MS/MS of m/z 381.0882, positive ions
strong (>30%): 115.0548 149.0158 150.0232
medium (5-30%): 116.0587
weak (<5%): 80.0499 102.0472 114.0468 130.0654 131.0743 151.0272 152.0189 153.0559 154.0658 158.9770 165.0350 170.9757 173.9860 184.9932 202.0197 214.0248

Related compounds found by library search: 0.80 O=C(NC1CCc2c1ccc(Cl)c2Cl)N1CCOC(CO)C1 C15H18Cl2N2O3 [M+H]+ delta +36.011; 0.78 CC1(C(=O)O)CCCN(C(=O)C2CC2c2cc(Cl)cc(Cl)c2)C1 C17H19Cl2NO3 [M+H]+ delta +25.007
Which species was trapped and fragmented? [M+H]+
Determine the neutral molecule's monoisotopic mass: 380.0807
MolecularFormula: C17H18Cl2N4O2
Annotated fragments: 150.0232 C9H7Cl+; 149.0158 C9H6Cl+; 115.0548 C9H7+
Best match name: N-[1-(2,6-dichlorophenyl)cyclopropyl]-1-[(3-methyloxetan-3-yl)methyl]-1H-1,2,3-triazole-4-carboxamide
Structure, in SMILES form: CC1(Cn2cc(C(=O)NC3(c4c(Cl)cccc4Cl)CC3)nn2)COC1
Instrument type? Bruker timsTOF Pro 2
CE: 60 eV
Collision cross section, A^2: 272.6
